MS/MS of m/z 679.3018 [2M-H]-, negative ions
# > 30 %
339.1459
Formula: C18H20N4O3
Precursor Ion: C36H39N8O6-
Fragments: 339.1459 C18H19N4O3-
Instrument: Bruker timsTOF Pro 2
Collision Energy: 20 eV
Ccs: 255.0
